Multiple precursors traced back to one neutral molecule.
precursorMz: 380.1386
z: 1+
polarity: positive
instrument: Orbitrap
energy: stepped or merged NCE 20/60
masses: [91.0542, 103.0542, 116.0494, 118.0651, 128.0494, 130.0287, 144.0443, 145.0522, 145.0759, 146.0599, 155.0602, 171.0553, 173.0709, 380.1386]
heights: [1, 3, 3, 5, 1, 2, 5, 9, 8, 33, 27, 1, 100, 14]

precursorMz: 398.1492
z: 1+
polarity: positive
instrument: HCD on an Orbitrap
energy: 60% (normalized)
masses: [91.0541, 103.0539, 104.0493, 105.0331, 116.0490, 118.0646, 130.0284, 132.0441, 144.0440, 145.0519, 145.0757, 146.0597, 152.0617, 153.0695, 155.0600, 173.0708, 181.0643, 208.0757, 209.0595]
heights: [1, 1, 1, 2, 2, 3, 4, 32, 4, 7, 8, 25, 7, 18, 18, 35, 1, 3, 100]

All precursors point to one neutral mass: 397.1419 from 380.1386 as [M+H-H2O]+; 397.1419 from 398.1492 as [M+H]+.
1. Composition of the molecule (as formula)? C24H19N3O3
2. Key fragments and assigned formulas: from the [M+H]+ precursor, 209.0595 C14H9O2+; 173.0708 C10H9N2O+; 155.0600 C10H7N2+; 146.0597 C9H8NO+; 132.0441 C8H6NO+
3. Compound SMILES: Cn1nc(CNC(=O)c2ccccc2C(=O)c2ccccc2)c2ccccc2c1=O
